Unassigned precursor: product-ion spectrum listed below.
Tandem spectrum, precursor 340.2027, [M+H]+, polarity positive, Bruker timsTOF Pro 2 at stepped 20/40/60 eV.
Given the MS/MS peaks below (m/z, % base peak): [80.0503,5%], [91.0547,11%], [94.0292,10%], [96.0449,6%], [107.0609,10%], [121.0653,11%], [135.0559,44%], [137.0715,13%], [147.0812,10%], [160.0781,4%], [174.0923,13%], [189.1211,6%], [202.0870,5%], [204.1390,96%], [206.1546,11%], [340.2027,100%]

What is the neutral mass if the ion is [M+H]+? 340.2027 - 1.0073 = 339.1954 Da.
Neutral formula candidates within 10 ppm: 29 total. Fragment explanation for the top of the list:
C17H26FN3O3 -1.2 ppm, 94%
C20H25N3O2 +2.2 ppm, 94%
C13H22FN9O +6.7 ppm, 94%
C17H29N3O2S -7.7 ppm, 92%
Rather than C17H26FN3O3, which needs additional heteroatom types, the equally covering C20H25N3O2 is selected (+2.2 ppm, RDBE 10).
Fragment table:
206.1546 C13H20NO+, loss of C7H6N2O
204.1390 C13H18NO+, loss of C7H8N2O
174.0923 C11H12NO+, loss of C9H14N2O
147.0812 C10H11O+, loss of C10H15N3O
137.0715 C7H9N2O+, loss of C13H17NO
135.0559 C7H7N2O+, loss of C13H19NO
121.0653 C8H9O+, loss of C12H17N3O
107.0609 C6H7N2+, loss of C14H19NO2
91.0547 C7H7+, loss of C13H19N3O2; benzyl/tropylium
Substructure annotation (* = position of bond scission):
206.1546 *N1CC(C)CCC1c1ccccc1OC
204.1390 *N1CC(C)CCC1c1ccccc1OC
147.0812 *CCC(*)c1ccccc1OC
137.0715 *C(=O)c1cnc(C)nc1C
Verdict: Cc1nc(C)ncc1C(=O)N1CC(C)CCC1c1ccccc1OC (formula C20H25N3O2).
